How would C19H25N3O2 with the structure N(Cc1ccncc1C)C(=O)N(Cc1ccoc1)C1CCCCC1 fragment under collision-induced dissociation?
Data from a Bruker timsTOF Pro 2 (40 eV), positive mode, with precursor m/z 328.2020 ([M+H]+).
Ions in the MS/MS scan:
| ProductMz | INTENSITY | label |
| :--- | :--- | :--- |
| 149.072 | 1.000 | C8H9N2O+ |
| 81.033 | 0.102 | C5H5O+ |
| 107.073 | 0.095 | C7H9N+ |
| 122.084 | 0.072 | C7H10N2+ |
| 121.076 | 0.059 | C7H9N2+ |
Collision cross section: 186.4
